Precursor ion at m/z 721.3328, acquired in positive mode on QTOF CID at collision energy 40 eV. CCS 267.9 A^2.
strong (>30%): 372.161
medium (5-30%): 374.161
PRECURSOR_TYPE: [2M+Na]+
State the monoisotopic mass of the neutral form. 349.1712
Give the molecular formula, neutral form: C19H27NO3S
